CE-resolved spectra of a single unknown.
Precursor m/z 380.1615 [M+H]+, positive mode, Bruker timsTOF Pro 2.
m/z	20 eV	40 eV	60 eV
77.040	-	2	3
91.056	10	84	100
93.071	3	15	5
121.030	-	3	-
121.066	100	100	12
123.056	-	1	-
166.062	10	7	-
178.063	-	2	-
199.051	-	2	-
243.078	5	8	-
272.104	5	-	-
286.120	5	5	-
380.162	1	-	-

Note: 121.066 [C8H9O+] is the top peak at low CE, replaced by 91.056 [C7H7+] once the energy is high.
{"formula": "C21H21N3O4", "smiles": "COc1ccccc1CNC(=O)c1ccc(=O)n(CCOc2ccccc2)n1", "name": "N-[(2-methoxyphenyl)methyl]-6-oxo-1-(2-phenoxyethyl)-1,6-dihydropyridazine-3-carboxamide"}
